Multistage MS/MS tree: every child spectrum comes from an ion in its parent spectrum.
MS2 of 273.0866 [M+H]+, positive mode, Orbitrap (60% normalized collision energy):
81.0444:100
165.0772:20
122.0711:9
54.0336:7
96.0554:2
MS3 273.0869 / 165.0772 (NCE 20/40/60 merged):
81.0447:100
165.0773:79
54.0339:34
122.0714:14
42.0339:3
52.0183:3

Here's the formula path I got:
C9H14ClN6O2+, minus C2H5ClN2O gives C7H9N4O+
Best-fit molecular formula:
C9H13ClN6O2
Structure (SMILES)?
Cc1ncc(CNC(=O)N(CCCl)N=O)c(N)n1
Any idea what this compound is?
Nimustine
